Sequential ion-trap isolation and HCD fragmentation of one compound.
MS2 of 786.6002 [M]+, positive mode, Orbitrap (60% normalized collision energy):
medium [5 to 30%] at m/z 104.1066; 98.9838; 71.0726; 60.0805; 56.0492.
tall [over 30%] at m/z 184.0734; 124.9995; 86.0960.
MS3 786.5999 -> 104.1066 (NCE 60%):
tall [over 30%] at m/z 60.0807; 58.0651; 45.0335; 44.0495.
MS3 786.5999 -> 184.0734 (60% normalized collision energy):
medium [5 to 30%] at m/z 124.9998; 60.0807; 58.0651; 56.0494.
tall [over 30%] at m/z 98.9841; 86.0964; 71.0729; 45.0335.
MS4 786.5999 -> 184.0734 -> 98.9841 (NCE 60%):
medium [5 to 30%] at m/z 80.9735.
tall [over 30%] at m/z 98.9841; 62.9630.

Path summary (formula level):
C44H85NO8P+ -(C39H71O7P)-> C5H14NO+
C44H85NO8P+ -(C39H70O4)-> C5H15NO4P+ -(C5H11N)-> H4O4P+
1. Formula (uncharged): C44H85NO8P+
2. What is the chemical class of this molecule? Glycerophospholipids
3. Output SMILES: CCCCCCCCC=CCCCCCCCC(=O)OCC(COP(=O)(O)OCC[N+](C)(C)C)OC(=O)CCCCCCCC=CCCCCCCCC
